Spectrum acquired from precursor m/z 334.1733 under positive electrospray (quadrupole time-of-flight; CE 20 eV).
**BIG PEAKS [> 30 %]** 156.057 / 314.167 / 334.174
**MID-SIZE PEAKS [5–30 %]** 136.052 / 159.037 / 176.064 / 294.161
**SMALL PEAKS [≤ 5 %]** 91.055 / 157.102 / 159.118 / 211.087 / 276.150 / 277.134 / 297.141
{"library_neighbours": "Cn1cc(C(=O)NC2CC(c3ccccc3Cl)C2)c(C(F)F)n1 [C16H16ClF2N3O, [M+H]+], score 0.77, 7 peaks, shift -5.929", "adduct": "[M+H]+", "neutral_mass": "333.1653", "formula": "C18H21F2N3O", "precursor_ion": "C18H22F2N3O+", "fragments": "314.167 C18H21FN3O+, 176.064 C6H8F2N3O+, 156.057 C6H7FN3O+", "smiles": "Cn1ncc(C(=O)NC2CCCC2Cc2ccccc2)c1C(F)F"}
